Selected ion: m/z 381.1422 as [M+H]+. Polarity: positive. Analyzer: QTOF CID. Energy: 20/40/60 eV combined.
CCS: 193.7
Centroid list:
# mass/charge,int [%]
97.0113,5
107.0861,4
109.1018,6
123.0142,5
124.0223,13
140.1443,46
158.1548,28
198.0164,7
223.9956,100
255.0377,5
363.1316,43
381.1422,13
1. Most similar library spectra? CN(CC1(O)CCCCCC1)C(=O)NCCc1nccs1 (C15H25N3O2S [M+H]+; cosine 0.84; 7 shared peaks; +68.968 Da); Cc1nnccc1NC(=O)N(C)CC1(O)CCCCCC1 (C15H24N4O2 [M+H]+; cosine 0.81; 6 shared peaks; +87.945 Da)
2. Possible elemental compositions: C16H23ClF6O (+2.0 ppm), C14H22F6N2OS (-2.1 ppm), C17H24N4O2S2 (+2.3 ppm), C16H29ClN2O2S2 (-2.6 ppm), C12H25FO12 (+5.0 ppm); 125 CHNOPSFCl formulas within 10 ppm
3. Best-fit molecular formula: C17H24N4O2S2
4. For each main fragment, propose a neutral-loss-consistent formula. 363.1316 C17H23N4OS2+; 223.9956 C8H6N3OS2+; 140.1443 C9H18N+
5. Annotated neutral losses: H2O (water) to 363.1316
6. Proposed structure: Cc1ccsc1-c1nsc(NC(=O)N(C)CC2(O)CCCCCC2)n1
